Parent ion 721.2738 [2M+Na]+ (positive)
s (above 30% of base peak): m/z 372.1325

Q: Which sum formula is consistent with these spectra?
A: C20H19N3O3
Q: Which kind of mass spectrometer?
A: Bruker timsTOF Pro 2
Q: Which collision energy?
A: 40 eV
Q: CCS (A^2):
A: 264.6
